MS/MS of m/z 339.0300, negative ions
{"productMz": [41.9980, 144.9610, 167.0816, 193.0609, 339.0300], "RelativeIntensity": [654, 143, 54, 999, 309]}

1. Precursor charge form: [M-H]-
2. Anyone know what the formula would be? C15H14Cl2N2O3
3. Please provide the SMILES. O=C(NCCCNC(=O)c1cc(Cl)ccc1Cl)c1ccco1
4. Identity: N-{3-[(2,5-dichlorobenzoyl)amino]propyl}-2-furamide
5. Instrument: Orbitrap ID-X
6. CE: NCE 20
